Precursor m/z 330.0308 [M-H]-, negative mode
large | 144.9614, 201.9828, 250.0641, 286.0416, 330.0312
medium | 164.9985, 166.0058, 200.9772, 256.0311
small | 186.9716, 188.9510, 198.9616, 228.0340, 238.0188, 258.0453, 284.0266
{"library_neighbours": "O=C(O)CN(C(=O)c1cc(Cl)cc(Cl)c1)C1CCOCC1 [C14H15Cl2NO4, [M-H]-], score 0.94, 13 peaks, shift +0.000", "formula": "C14H15Cl2NO4", "neutral_losses": "CO2 (carbon dioxide) to 286.0416", "smiles": "O=C(O)CN(C(=O)c1ccc(Cl)c(Cl)c1)C1CCOCC1", "instrument": "Bruker timsTOF Pro 2", "collision_energy": "20/40/60 eV combined", "ccs": "176.6"}
